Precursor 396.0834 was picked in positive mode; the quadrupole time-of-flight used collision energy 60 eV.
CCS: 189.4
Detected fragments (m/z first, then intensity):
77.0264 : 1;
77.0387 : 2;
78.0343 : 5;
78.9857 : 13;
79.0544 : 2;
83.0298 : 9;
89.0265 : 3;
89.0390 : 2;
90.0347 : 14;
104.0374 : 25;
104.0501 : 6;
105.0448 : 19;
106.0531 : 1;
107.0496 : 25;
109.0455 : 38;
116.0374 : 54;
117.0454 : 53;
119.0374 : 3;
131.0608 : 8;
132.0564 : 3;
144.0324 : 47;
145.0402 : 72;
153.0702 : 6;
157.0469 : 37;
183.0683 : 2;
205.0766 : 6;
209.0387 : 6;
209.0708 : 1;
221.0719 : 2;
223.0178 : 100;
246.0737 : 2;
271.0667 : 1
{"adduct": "[M+H]+", "fragments": "157.0469 C8H7F2O+, 116.0374 C7H4N2+, 107.0496 C7H7O+", "formula": "C17H15F2N3O4S", "groups": "amide, benzene ring, pyridine, imidazole", "smiles": "CS(=O)(=O)c1nc(C(=O)NCc2cccc(OC(F)F)c2)c2ccccn12"}
